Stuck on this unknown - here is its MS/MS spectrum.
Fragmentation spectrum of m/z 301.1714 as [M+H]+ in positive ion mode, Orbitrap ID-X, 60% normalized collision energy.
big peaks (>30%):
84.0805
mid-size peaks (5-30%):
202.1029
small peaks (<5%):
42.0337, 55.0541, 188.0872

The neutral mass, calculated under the [M+H]+ assumption, is 301.1714 - 1.0073 = 300.1641 Da.
Filtering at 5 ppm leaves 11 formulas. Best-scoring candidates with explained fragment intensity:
C18H21FN2O +1.1 ppm, 100%
C8H19F3N8O +2.4 ppm, 100%
C10H25FN4O3S +3.3 ppm, 100%
Same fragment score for C18H21FN2O and C8H19F3N8O; reported formula C18H21FN2O (error +1.1 ppm, RDBE 9).
Going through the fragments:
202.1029 C13H13FN+, loss of C5H9NO
84.0805 C5H10N+, loss of C13H12FNO
42.0337 C2H4N+, loss of C16H18FNO
Pieces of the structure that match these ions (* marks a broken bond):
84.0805 *CN1CCCC1
So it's c1(C)cc(C(=O)CN2CCCC2)c(C)n1-c1ccc(F)cc1, which fits C18H21FN2O.
What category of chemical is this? Organoheterocyclic compounds > Pyrroles > Substituted pyrroles
